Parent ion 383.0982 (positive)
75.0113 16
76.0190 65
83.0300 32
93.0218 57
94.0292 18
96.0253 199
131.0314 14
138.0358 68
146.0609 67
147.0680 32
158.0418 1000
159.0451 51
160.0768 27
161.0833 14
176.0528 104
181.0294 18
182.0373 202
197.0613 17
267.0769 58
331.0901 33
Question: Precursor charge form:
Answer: [M+H]+
Question: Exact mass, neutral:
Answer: 382.0896
Question: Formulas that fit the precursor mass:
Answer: C24H12F2N2O (-2.2 ppm), C18H17ClF2N2O3 (+3.5 ppm), C11H14ClF3N8O2 (+7.6 ppm), C15H19Cl2F3N4 (-7.8 ppm), C13H20ClFN4O4S (+8.2 ppm); 179 CHNOPSFCl formulas within 10 ppm
Question: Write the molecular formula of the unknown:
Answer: C18H17ClF2N2O3
Question: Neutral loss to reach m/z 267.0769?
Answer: C3H7ClF2
Question: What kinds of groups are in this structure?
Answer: amide, methoxy, benzene ring, pyridine, aryl chloride
Question: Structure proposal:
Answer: COc1ccc(Cl)c2c1N(C(=O)c1cc(OCC(F)F)ccn1)CCC2
Question: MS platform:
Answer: Bruker timsTOF Pro 2
Question: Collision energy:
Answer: 60 eV
Question: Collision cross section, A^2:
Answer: 178.4
